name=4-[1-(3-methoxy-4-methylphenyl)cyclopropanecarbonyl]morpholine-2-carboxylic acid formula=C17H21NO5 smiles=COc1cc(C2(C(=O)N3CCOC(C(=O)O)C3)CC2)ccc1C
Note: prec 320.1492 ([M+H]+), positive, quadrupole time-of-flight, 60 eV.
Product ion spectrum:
mz	131.0500	146.0733	105.0705	91.0548	103.0549	128.0627	145.0657	129.0703	115.0551	121.0659	116.0627	117.0705	77.0388	127.0554	79.0548	118.0772	161.0964	131.0859	107.0500	135.0816
rel_int	1000	902	776	654	624	393	348	333	323	286	268	202	174	146	136	127	81	72	62	42
Ion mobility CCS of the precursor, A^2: 173.3
